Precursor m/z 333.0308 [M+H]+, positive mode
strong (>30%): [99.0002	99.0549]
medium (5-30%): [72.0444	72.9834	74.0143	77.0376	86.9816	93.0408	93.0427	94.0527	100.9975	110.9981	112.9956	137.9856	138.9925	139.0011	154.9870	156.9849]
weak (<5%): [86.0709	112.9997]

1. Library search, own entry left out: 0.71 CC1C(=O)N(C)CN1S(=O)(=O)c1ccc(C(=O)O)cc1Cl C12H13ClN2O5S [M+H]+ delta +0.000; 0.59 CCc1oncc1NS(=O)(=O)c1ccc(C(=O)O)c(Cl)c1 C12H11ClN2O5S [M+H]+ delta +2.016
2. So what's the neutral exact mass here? 332.0234
3. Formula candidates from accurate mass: C12H13ClN2O5S (+0.5 ppm), C12H19Cl2FOS2 (-1.0 ppm), C20H9ClO3 (-1.5 ppm), C7H8ClF3N6O4 (-3.7 ppm), C14H14Cl2O5 (+5.1 ppm); 115 CHNOPSFCl formulas within 10 ppm
4. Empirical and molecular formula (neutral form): C12H13ClN2O5S
5. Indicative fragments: 77.0376 = phenyl
6. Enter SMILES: CC1C(=O)N(C)CN1S(=O)(=O)c1ccc(C(=O)O)c(Cl)c1
7. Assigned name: 2-chloro-4-[(3,5-dimethyl-4-oxoimidazolidin-1-yl)sulfonyl]benzoic acid
8. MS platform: Bruker timsTOF Pro 2
9. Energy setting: 60 eV
10. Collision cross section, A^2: 176.8
